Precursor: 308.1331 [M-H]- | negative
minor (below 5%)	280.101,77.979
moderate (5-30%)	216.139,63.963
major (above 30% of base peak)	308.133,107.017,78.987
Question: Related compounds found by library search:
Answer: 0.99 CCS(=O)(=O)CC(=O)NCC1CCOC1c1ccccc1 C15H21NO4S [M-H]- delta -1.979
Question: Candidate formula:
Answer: C16H23NO3S
Question: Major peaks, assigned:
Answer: 107.017 C3H7O2S-; 78.987 CH3O2S-; 63.963 O2S-
Question: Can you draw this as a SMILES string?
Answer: CCS(=O)(=O)CC(=O)NC(c1ccccc1)C1CCCC1
Question: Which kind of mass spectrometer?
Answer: Bruker timsTOF Pro 2
Question: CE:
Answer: stepped 20/40/60 eV
Question: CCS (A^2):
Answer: 175.6
